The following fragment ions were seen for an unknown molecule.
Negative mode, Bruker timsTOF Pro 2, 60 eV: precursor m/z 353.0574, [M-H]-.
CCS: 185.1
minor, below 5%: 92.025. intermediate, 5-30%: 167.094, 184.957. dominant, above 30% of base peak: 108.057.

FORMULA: C15H16Cl2N4O2
NAME: 2-(2,5-dichlorophenyl)-N-{[(2R,5S)-5-(1H-1,2,4-triazol-5-yl)oxolan-2-yl]methyl}acetamide
SMILES: Clc1ccc(Cl)cc1CC(=O)NCC1CCC(c2ncn[nH]2)O1
